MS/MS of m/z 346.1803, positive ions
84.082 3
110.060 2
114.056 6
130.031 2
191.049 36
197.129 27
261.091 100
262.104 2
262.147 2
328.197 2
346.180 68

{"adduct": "[M+H]+", "formula": "C15H27N3O4S", "groups": "sulfonamide; urea; piperidine; morpholine", "smiles": "O=C(N1CCOCC1)N1CCCC(S(=O)(=O)NC2CCCC2)C1", "instrument": "Bruker timsTOF Pro 2", "collision_energy": "20 eV", "ccs": "180.8"}
